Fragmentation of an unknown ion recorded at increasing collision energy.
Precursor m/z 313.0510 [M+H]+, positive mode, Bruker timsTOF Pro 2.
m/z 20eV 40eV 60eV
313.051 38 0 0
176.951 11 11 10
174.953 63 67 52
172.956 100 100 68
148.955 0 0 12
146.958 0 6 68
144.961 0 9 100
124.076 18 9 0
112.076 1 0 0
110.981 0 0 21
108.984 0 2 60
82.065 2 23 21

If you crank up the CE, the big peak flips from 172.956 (C7H3Cl2O+) to 144.961 (C6H3Cl2+).
Can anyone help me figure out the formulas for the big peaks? 172.956 C7H3Cl2O+; 144.961 C6H3Cl2+; 124.076 C7H10NO+; 108.984 C6H2Cl+; 82.065 C5H8N+. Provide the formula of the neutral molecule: C14H14Cl2N2O2. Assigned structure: Cc1noc(C)c1CCNC(=O)c1c(Cl)cccc1Cl.
